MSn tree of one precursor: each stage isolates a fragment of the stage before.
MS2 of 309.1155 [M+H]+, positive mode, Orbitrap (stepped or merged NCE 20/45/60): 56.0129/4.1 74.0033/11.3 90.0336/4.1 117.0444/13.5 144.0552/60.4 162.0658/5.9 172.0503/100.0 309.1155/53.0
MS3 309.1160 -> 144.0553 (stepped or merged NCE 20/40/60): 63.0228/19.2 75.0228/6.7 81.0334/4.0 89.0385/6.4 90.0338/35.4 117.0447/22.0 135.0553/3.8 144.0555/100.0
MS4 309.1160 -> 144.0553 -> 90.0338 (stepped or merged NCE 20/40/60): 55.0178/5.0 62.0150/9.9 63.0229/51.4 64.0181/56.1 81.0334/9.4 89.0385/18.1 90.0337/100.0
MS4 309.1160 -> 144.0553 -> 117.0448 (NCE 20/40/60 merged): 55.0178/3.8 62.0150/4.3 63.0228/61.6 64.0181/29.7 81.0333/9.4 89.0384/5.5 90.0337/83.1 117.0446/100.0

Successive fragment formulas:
C14H15F2N4O2+ -(C6H9F2NO2)-> C8H6N3+ -(C2H2N2)-> C6H4N+
C14H15F2N4O2+ -(C6H9F2NO2)-> C8H6N3+ -(CHN)-> C7H5N2+
Top-ranked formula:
C14H14F2N4O2
Please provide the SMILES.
O=C(c1ccc(-c2ncn[nH]2)cc1)N1CCOC(C(F)F)C1
